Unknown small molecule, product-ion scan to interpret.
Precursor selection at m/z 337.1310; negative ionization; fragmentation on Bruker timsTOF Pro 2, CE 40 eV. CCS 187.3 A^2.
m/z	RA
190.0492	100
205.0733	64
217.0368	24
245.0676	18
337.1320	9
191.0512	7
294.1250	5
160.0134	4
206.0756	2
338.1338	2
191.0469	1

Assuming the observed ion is [M-H]-, M is 337.1310 + 1.0073 = 338.1383 Da.
Considering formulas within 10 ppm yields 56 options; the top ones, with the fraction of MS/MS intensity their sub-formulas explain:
C11H18N10OS -0.9 ppm, 99%
C18H18N4O3 +1.1 ppm, 99%
C15H19FN4O4 -2.2 ppm, 99%
C13H19ClN8O +3.7 ppm, 99%
C12H19N8O2P +4.2 ppm, 99%
Parsimony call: C18H18N4O3 (+1.1 ppm, RDBE 12) beats C11H18N10OS, which covers the fragments equally but needs more heteroatom kinds.
Going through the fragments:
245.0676 C11H9N4O3-, loss of toluene (C7H8)
217.0368 C9H5N4O3-, loss of C9H12
205.0733 C9H9N4O2-, loss of C9H8O
Each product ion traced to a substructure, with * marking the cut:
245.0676 *CC(=O)Nc1cnc2c(c1)c(=O)n(C)c(=O)n2C
205.0733 *Nc1cnc2c(c1)c(=O)n(C)c(=O)n2C
What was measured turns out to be Cn1c(=O)c2cc(NC(=O)CCc3ccccc3)cnc2n(C)c1=O, i.e. C18H18N4O3.
